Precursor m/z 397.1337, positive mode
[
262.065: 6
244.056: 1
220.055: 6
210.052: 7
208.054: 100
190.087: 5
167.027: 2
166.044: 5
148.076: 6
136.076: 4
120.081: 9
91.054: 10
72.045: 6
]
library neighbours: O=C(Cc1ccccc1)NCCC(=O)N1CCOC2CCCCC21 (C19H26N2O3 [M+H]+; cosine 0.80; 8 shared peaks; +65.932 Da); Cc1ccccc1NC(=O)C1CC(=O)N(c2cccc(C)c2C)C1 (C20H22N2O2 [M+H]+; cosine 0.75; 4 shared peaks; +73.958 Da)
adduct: [M+H]+
candidate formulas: C15H15F3N8O2 (-1.5 ppm), C20H20N4O3S (+2.0 ppm), C13H17FN10O2S (+5.9 ppm), C12H18F6N4O4 (+8.1 ppm), C17H21ClF4N2O2 (+9.2 ppm); 169 CHNOPSFCl formulas within 10 ppm
formula: C20H20N4O3S
precursor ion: C20H21N4O3S+
fragments: 208.054 C9H10N3OS+; 120.081 C8H10N+; 91.054 C7H7+
rdbe: 13
smiles: CC(=O)Nc1ccc2nc(NC(=O)CCNC(=O)Cc3ccccc3)sc2c1
name: N-(6-acetamido-1,3-benzothiazol-2-yl)-3-(2-phenylacetamido)propanamide
instrument: Bruker timsTOF Pro 2
collision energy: 40 eV
ccs: 201.7
